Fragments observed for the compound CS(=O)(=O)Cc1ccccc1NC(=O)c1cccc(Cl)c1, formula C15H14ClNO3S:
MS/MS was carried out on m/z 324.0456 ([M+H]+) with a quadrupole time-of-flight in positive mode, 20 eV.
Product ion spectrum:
(138.9952 100); (106.0655 44); (244.0529 17); (132.0448 5); (324.0459 4); (306.0347 3); (111.0000 3).
